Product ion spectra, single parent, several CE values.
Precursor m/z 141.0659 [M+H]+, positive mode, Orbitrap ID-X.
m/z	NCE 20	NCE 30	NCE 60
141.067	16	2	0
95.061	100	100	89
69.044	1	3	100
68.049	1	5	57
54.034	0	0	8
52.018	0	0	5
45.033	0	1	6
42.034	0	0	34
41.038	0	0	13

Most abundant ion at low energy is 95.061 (C5H7N2+); at high energy it is 69.044 (C3H5N2+).
{"formula": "C6H8N2O2", "smiles": "CC(C(=O)O)n1cccn1"}
